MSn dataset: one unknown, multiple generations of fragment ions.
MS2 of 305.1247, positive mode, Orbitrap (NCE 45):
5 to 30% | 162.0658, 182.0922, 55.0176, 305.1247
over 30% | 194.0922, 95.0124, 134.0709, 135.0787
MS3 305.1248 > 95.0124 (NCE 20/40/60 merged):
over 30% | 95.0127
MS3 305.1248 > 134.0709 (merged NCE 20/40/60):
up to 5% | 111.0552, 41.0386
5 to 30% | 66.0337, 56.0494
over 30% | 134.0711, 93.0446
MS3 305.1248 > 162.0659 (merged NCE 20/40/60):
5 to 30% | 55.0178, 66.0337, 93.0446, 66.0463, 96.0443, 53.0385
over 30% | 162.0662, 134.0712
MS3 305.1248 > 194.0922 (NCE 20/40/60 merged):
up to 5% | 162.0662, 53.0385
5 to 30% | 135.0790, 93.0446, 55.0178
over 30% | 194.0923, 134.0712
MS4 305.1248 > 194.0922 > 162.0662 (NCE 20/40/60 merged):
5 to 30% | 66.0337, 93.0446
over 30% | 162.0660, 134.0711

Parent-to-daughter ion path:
C14H17N4O4+ -(C9H14N4O2)-> C5H3O2+
C14H17N4O4+ -(C7H9NO4)-> C7H8N3+
C14H17N4O4+ -(C6H9NO3)-> C8H8N3O+
C14H17N4O4+ -(C5H5NO2)-> C9H12N3O2+ -(CH4O)-> C8H8N3O+
1. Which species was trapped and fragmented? [M+H]+
2. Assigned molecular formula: C14H16N4O4
3. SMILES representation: COC(=O)C1CCc2nnc(CNC(=O)c3ccco3)n2C1
